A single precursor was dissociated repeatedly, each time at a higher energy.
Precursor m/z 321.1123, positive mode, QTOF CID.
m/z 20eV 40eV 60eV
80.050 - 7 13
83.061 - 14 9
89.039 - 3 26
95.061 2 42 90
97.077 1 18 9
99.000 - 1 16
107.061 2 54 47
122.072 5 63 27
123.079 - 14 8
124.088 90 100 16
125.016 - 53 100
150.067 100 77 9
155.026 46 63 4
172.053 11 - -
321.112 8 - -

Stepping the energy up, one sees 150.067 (C7H8N3O+) lose its lead to 125.016 (C7H6Cl+).
Question: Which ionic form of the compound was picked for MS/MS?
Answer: [M+H]+
Question: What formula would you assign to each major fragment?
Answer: 172.053 C8H11ClNO+; 155.026 C8H8ClO+; 150.067 C7H8N3O+; 125.016 C7H6Cl+; 124.088 C6H10N3+; 122.072 C6H8N3+; 107.061 C6H7N2+; 99.000 C5H4Cl+
Question: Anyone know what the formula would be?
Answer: C15H17ClN4O2
Question: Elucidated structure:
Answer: COc1cccc(Cl)c1CNC(=O)NCc1ccnc(C)n1
